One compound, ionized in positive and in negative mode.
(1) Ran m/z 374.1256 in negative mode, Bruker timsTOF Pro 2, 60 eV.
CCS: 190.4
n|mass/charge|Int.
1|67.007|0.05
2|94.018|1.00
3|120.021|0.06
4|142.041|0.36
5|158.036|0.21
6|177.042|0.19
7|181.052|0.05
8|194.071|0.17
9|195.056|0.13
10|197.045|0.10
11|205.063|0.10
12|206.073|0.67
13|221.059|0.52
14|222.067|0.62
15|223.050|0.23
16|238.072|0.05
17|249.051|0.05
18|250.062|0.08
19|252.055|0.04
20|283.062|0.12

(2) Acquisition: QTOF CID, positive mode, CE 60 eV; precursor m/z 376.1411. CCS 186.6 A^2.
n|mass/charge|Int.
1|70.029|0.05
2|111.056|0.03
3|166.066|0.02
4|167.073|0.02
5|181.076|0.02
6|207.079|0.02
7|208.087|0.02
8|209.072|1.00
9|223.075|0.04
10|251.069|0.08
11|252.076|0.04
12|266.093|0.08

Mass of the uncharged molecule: 375.1329 from 374.1256 as [M-H]-, 375.1338 from 376.1411 as [M+H]+.
Question: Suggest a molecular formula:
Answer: C20H17N5O3
Question: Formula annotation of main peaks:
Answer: from the [M+H]+ precursor, 266.093 C15H12N3O2+; 252.076 C14H10N3O2+; 209.072 C13H9N2O+
Question: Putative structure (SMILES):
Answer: n1cnc(C(=O)Nc2nc3ccccc3n2-c2ccccc2OC)cc1OC
Question: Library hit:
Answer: 6-methoxy-N-[1-(2-methoxyphenyl)-1H-1,3-benzodiazol-2-yl]pyrimidine-4-carboxamide
